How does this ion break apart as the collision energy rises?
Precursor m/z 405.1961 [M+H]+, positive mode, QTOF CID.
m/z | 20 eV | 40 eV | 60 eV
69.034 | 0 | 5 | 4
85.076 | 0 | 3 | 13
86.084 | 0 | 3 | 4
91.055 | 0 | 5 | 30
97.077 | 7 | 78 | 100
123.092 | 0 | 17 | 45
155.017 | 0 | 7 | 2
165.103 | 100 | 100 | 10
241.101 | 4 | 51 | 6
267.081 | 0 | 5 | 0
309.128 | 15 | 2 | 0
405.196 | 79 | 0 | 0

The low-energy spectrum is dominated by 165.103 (C9H13N2O+), the high-energy spectrum by 97.077 (C5H9N2+).
formula: C20H28N4O3S
smiles: Cc1ccc(S(=O)(=O)N2CCN(C(=O)CC(C)n3nc(C)cc3C)CC2)cc1
